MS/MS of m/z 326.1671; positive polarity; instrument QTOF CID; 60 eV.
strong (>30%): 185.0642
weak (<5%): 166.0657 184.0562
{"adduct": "[M+H]+", "neutral_mass": "325.1590", "candidate_formulas": "C13H28ClN3O2S (+2.3 ppm), C19H20FN3O (+2.4 ppm), C9H21F2N9S (-3.2 ppm), C11H24FN5O3S (+4.4 ppm), C13H22F3N3O3 (-4.6 ppm); 30 CHNOPSFCl formulas within 10 ppm", "formula": "C19H20FN3O", "smiles": "C(C=C)N(CC=C)C(=O)NC(c1ccc(F)cc1)c1ccccn1"}
